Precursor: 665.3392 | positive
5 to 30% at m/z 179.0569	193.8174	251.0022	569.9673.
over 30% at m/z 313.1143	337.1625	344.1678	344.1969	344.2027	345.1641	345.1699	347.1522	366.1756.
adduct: [2M+Na]+
formula: C15H25F2NO4
instrument: Bruker timsTOF Pro 2
collision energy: 20 eV
ccs: 247.4
